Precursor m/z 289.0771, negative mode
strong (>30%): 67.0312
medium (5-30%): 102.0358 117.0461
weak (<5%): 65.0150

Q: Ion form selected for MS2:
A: [M-H]-
Q: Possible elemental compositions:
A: C13H14N4O2S (+2.2 ppm), C10H12F6N2O (-3.5 ppm), C10H20F2O3S2 (+7.5 ppm), C13H11FN4O3 (+9.9 ppm); 48 CHNOPSFCl formulas within 10 ppm
Q: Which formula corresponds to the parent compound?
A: C13H14N4O2S
Q: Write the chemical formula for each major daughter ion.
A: 102.0358 C7H4N-, 67.0312 C3H3N2-
Q: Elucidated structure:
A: CC(Cn1cccn1)NS(=O)(=O)c1cccc(C#N)c1
Q: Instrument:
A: Bruker timsTOF Pro 2
Q: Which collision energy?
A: 60 eV
Q: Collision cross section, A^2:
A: 163.3
